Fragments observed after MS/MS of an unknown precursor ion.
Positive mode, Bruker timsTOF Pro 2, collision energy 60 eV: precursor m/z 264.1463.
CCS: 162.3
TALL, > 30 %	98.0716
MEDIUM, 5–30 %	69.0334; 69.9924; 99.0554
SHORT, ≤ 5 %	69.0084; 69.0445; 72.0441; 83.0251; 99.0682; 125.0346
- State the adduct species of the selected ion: [M+H]+
- Monoisotopic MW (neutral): 263.1382
- State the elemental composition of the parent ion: C12H18N5O2+
- What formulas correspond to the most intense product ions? 99.0554 C4H7N2O+, 98.0716 C4H8N3+, 69.0334 C4H5O+
- Annotation, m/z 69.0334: C4H5O+
- Assign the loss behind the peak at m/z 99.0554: C8H11N3O
- State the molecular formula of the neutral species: C12H17N5O2
- how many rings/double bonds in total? 7
- What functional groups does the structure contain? amide
- Molecular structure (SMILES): Cc1nc(C)n(C(C)CC(=O)Nc2cc(C)on2)n1
